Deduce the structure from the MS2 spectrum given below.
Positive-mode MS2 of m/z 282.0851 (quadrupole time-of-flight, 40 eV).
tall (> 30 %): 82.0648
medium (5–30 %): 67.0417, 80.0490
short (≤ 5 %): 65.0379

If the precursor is [M+H]+, then M = 282.0851 - 1.0073 = 281.0778 Da.
31 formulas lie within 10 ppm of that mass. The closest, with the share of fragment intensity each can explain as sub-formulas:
C13H10F3N3O +0.8 ppm, 100%
C11H7N9O +1.7 ppm, 100%
C11H15N5S2 +3.3 ppm, 100%
C16H9F2N3 +4.9 ppm, 100%
Equal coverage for C13H10F3N3O and C11H7N9O in the MS/MS; the formula we report is C13H10F3N3O (+0.8 ppm, RDBE 9).
Working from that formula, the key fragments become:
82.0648 C5H8N+, loss of C8H3F3N2O
80.0490 C5H6N+, loss of C8H5F3N2O
67.0417 C4H5N+, loss of C9H6F3N2O
Structural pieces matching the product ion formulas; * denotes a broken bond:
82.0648 *C1NCC2CC21
80.0490 *C1NCC2CC21
67.0417 *NCC1CC1*
The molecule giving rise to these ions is Fc1cc(-c2noc(C3NCC4CC43)n2)cc(F)c1F (C13H10F3N3O).
